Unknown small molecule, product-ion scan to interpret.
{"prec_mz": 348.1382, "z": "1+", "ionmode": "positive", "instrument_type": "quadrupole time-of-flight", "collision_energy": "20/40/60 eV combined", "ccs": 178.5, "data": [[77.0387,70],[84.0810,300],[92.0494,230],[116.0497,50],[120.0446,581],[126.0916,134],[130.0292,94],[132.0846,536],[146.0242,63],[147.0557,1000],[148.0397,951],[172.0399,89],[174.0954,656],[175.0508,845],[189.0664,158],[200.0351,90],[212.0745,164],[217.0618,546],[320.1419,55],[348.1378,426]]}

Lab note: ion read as [M+H]+, so M = 348.1382 - 1.0073 = 347.1309 Da.
Accurate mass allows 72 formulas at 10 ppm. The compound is C17H21N3O3S (+1.6 ppm, 9 rings plus double bonds).
How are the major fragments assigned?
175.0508 C9H7N2O2+, loss of C8H15NOS
174.0954 C8H16NOS+, loss of C9H6N2O2
148.0397 C8H6NO2+, loss of C9H16N2OS
147.0557 C8H7N2O+, loss of C9H15NO2S
120.0446 C7H6NO+, loss of C10H16N2O2S
The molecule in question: (3S)-3-{2-[4-(methylsulfanyl)piperidin-1-yl]-2-oxoethyl}-2,3,4,5-tetrahydro-1H-1,4-benzodiazepine-2,5-dione (C17H21N3O3S), SMILES CSC1CCN(C(=O)CC2NC(=O)c3ccccc3NC2=O)CC1.
A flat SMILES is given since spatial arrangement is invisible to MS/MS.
